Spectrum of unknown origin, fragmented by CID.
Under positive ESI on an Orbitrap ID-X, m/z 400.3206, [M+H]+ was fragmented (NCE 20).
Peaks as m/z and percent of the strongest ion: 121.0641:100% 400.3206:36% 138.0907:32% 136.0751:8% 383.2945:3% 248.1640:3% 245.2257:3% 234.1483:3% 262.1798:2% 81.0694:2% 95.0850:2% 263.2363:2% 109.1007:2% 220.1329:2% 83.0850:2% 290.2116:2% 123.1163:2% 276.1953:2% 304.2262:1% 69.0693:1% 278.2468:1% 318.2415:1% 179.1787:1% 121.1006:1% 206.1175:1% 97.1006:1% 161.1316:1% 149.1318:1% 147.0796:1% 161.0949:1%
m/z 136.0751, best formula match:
C8H10NO+
Suggest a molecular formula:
C26H41NO2
To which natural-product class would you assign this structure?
Fatty acids; Fatty amides; N-acyl amines
Can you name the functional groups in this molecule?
amide; methoxy; benzene ring; long alkyl chain
Name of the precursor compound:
(9Z,12Z)-N-(3-Methoxybenzyl)Octadeca-9,12-Dienamide
Write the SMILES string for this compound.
C(CC)CCC=CCC=CCCCCCCCC(=O)NCc1cccc(OC)c1
Documented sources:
Lepidium meyenii
